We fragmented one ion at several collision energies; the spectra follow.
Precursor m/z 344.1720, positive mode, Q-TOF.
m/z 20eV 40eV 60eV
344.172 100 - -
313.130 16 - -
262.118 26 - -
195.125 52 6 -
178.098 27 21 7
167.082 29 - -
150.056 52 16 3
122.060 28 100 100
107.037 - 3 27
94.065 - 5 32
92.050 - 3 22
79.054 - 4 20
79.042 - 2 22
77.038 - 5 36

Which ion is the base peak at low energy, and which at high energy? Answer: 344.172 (C17H22N5O3+) and 122.060 (C7H8NO+), respectively.
1. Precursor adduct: [M+H]+
2. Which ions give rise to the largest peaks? 313.130 C16H17N4O3+, 262.118 C13H16N3O3+, 195.125 C9H15N4O+, 178.098 C9H12N3O+, 167.082 C8H11N2O2+, 150.056 C8H8NO2+, 122.060 C7H8NO+, 94.065 C6H8N+
3. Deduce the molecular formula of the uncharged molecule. C17H21N5O3
4. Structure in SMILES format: N(C(=O)Cc1cccc(OC)n1)C1CC(=O)N(C)C1c1ccnn1C
